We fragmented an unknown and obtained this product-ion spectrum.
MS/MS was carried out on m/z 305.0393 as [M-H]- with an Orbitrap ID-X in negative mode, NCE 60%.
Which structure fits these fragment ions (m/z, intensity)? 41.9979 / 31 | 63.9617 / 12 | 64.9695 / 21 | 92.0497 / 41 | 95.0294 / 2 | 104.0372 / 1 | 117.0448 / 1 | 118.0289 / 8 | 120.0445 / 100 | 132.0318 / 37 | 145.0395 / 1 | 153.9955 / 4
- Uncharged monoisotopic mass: 306.0474
- Chemical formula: C14H11FN2O3S
- Hydrogen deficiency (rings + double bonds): 10
- Can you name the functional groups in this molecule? sulfonamide; urea; benzene ring; aryl fluoride
- Write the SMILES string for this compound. O=C1Nc2ccccc2S(=O)(=O)N1Cc1ccc(F)cc1
